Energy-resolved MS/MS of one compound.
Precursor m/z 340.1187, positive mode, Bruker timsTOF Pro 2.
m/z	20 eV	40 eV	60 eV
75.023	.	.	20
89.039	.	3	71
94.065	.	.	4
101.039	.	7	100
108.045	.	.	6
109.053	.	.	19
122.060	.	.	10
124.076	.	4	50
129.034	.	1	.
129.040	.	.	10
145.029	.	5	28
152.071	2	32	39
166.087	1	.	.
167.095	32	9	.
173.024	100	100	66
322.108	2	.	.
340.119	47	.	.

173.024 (C10H5O3+) rules the low-energy spectrum, and 101.039 (C8H5+) rules the high-energy one.
- Which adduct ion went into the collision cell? [M+H]+
- Product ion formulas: 173.024 C10H5O3+; 167.095 C9H13NO2+; 152.071 C8H10NO2+; 145.029 C9H5O2+; 124.076 C7H10NO+; 101.039 C8H5+; 89.039 C7H5+; 75.023 C6H3+
- Formula: C19H17NO5
- Give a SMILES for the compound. c1(C(=O)N(C)c2ccc(OC)c(OC)c2)cc2ccccc2oc1=O
